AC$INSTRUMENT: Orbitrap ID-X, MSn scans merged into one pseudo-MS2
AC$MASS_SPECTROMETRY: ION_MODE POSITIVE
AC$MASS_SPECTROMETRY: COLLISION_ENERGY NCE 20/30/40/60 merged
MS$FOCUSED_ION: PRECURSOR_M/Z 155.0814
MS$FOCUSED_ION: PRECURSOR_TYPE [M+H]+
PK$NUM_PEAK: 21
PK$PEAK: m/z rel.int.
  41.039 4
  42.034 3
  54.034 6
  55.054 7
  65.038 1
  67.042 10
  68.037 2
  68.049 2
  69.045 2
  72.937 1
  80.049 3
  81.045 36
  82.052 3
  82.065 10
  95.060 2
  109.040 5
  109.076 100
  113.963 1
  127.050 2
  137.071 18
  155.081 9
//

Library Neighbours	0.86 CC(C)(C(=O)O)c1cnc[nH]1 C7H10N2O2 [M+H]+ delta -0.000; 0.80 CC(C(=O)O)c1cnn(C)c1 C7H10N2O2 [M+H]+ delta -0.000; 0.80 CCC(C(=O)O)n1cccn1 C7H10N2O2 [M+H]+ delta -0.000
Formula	C7H10N2O2
Fragments	137.071 C7H9N2O+; 109.076 C6H9N2+; 109.040 C5H5N2O+; 81.045 C4H5N2+; 55.054 C4H7+
Neutral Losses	H2O (water) to 137.071; CH2O2 (formic acid (or H2O + CO)) to 109.076
Class	Organoheterocyclic compounds > Azoles
Smiles	n1c[nH]c(CC(C)C(=O)O)c1
